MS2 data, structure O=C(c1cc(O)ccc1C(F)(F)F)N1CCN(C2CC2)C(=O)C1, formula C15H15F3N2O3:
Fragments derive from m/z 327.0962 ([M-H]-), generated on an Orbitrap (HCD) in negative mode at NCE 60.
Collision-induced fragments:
41.9981	219	CNO-
73.0079	117	C6H-
82.0293	88	C4H4NO-
93.0140	373
113.0202	175	C6H3F2-
119.0133	999	C7H3O2-
121.0090	854	C7H2FO-
139.0195	871
141.0152	288
160.0137	202	C7H3F3O-
161.0211	149
176.0511	127
177.0226	202
180.0258	105
186.0170	90	C8H3F3NO-
